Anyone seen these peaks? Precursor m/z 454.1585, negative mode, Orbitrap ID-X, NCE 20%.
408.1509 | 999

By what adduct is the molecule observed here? [M+HCOO]-
Enter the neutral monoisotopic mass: 409.1602
Formula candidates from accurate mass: C17H29ClFN3O3S (+0.2 ppm), C23H21F2N3O2 (+0.3 ppm), C14H27ClF3N3O5 (+2.8 ppm), C12H24ClN9O5 (+3.4 ppm), C17H32Cl2F3NS (+4.5 ppm); 70 CHNOPSFCl formulas within 5 ppm
Write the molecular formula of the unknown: C23H21F2N3O2
Annotated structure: Cc1cc(CNC(=O)c2cncc(C(=O)NCc3ccc(F)c(C)c3)c2)ccc1F
